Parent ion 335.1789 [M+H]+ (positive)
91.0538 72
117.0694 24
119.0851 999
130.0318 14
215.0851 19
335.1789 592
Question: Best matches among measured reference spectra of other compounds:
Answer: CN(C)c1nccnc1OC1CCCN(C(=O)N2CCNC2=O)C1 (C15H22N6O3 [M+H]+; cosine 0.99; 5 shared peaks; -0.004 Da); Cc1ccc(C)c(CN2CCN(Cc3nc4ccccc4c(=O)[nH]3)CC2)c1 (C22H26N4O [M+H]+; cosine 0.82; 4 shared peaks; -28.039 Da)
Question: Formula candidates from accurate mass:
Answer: C18H26N2O2S (+0.4 ppm), C8H24F2N8O2S (+1.6 ppm), C16H28FO4P (+2.1 ppm), C13H21F3N6O (-3.8 ppm), C23H23FO (-5.0 ppm); 20 CHNOPSFCl formulas within 5 ppm
Question: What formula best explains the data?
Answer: C18H26N2O2S
Question: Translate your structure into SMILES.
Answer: Cc1ccc(C)c(CN2CCOC(C(=O)N3CCSCC3)C2)c1
Question: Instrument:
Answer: Orbitrap ID-X
Question: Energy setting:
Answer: merged NCE 20/45/60
